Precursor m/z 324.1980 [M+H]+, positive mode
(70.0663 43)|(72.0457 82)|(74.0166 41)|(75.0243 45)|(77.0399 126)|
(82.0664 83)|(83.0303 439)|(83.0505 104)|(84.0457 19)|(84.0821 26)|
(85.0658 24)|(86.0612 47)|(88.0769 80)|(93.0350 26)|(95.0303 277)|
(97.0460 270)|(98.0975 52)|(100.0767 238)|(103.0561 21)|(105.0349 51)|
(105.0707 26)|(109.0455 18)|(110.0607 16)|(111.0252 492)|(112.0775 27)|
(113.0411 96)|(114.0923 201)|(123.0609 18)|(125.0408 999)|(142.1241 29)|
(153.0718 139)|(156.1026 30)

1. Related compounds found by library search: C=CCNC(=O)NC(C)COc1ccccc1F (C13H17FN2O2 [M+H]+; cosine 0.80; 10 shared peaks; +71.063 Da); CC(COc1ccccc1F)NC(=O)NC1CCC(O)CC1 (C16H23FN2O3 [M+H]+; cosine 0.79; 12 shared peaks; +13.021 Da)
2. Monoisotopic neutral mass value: 323.1897
3. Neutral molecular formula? C18H26FNO3
4. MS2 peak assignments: 125.0408 C7H6FO+, 111.0252 C6H4FO+, 97.0460 C6H6F+, 95.0303 C6H4F+, 83.0303 C5H4F+
5. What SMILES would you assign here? CCC(Oc1ccccc1F)C(=O)N(C(C)C)C1CCOCC1
6. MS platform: Bruker timsTOF Pro 2
7. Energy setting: 60 eV
8. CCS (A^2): 174.2
